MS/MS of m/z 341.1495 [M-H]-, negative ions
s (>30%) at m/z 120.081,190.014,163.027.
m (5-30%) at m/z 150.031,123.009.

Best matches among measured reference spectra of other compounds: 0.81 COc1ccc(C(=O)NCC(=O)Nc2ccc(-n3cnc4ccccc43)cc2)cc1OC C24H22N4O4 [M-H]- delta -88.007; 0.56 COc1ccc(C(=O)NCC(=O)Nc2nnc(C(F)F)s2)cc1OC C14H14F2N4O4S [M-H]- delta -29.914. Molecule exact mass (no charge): 342.1580. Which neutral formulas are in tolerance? C13H23N6O3P (-0.4 ppm), C16H26ClF3O2 (-1.7 ppm), C12H27FN4O2S2 (+2.4 ppm), C19H22N2O4 (-3.5 ppm), C7H19F5N8O2 (+4.9 ppm); 28 CHNOPSFCl formulas within 5 ppm. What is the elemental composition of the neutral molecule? C19H22N2O4. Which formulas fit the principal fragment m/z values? 163.027 C8H5NO3-; 150.031 C8H6O3-; 120.081 C8H10N-. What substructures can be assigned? amide; methoxy; benzene ring. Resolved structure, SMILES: COc1ccc(C(=O)NCC(=O)Nc2cc(C)cc(C)c2)cc1OC. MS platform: Orbitrap ID-X. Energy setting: NCE 60.
